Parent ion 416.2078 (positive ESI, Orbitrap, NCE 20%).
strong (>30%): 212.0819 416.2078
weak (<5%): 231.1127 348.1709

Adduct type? [M+H]+
Neutral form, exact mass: 415.2008
Candidate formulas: C18H32F3NO4S (+0.3 ppm), C24H25N5O2 (-0.7 ppm), C18H30ClF4N3O (-2.0 ppm), C23H29NO6 (+2.5 ppm), C21H26FN5O3 (-3.5 ppm); 42 CHNOPSFCl formulas within 5 ppm
Assigned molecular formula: C24H25N5O2
Fragmentation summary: 212.0819 C12H10N3O+
How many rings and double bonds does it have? 15
Structure, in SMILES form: CC(=O)N1CC(C)(C)c2ccc(NC(=O)c3cccnc3NCc3ccncc3)cc21
